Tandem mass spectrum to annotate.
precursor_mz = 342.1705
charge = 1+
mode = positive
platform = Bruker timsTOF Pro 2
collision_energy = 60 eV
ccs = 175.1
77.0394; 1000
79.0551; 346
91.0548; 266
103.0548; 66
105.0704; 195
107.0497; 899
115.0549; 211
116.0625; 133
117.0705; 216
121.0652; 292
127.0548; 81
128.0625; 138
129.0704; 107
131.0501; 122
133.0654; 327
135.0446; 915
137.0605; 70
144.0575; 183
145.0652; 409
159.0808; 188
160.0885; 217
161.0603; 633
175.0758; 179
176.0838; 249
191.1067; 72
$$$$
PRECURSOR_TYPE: [M+H]+. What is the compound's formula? C20H23NO4. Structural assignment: COc1cc(CC2CN(C(=O)c3cc(C)ccc3O)C2)cc(OC)c1. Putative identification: 2-{3-[(3,5-dimethoxyphenyl)methyl]azetidine-1-carbonyl}-4-methylphenol.
